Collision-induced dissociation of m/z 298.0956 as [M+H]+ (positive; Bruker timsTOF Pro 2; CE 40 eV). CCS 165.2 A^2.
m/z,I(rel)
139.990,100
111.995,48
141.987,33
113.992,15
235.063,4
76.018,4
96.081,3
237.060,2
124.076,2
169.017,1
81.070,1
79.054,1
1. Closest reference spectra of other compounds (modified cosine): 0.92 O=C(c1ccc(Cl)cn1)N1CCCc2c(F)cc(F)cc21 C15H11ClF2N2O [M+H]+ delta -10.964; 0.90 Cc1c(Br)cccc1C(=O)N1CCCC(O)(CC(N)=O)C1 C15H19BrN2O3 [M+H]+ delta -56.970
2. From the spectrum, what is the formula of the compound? C13H16ClN3O3
3. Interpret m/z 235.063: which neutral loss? CH5NO2
4. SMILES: C1CCC(O)(CC(N)=O)CN1C(=O)c1cncc(Cl)c1
